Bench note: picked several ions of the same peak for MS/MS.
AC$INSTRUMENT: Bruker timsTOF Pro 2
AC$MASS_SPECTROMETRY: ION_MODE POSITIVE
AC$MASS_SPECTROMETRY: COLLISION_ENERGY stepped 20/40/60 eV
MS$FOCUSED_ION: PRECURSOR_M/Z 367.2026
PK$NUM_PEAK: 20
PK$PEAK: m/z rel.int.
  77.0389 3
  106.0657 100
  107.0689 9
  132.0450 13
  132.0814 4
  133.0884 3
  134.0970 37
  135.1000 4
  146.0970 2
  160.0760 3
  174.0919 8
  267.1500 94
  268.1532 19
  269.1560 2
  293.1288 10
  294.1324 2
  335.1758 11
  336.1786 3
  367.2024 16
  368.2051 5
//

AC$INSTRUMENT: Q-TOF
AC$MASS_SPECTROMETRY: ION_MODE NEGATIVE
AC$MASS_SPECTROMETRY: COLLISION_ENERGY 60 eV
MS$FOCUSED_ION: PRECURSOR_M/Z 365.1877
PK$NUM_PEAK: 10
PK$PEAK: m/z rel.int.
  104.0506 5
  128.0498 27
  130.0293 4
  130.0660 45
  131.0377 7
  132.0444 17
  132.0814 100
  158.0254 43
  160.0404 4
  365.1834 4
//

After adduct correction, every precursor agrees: 366.1953 from 367.2026 as [M+H]+; 366.1950 from 365.1877 as [M-H]-.
1. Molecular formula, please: C22H26N2O3
2. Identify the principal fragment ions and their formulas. from the [M-H]- precursor, 158.0254 C9H4NO2-, 132.0814 C9H10N-, 132.0444 C8H6NO-, 130.0660 C9H8N-, 128.0498 C9H6N-
3. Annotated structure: COC(C)CC(=O)Nc1ccc(CC(=O)N2CCCc3ccccc32)cc1
